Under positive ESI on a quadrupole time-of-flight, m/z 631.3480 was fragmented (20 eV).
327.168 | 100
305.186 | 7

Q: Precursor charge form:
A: [2M+Na]+
Q: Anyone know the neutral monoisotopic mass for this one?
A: 304.1787
Q: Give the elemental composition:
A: C17H24N2O3
Q: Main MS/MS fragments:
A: 327.168 C17H24N2NaO3+
